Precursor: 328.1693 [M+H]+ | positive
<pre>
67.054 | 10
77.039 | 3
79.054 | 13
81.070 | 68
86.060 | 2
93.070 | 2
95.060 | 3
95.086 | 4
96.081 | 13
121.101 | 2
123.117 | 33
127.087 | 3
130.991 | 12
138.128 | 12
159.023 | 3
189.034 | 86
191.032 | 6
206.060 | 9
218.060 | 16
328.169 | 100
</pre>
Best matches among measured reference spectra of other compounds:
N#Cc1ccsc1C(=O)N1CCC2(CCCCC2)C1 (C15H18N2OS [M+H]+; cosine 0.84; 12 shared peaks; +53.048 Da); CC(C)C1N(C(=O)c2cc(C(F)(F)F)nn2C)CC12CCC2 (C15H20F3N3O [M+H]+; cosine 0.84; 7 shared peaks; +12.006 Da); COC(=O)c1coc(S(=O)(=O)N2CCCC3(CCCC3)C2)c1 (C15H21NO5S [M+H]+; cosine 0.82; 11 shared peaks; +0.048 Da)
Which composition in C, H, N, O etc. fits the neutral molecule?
C15H25N3O3S
Can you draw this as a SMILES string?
COCCn1cc(S(=O)(=O)N2CCCC3CCCCC32)cn1
Instrument:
Bruker timsTOF Pro 2
Which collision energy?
20/40/60 eV combined
Collision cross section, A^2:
172.3
